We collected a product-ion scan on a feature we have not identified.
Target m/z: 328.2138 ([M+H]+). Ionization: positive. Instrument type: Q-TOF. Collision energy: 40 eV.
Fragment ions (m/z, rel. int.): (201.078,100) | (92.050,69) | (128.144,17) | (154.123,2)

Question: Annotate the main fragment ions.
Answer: 201.078 C10H9N4O+; 128.144 C8H18N+; 92.050 C6H6N+
Question: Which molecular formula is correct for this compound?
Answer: C18H25N5O
Question: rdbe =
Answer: 9
Question: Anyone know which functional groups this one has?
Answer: urea; pyridine; pyrrolidine; pyrazole
Question: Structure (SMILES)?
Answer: C1(CC(C)C)CCN(C(=O)Nc2ccnn2Cc2ccccn2)C1
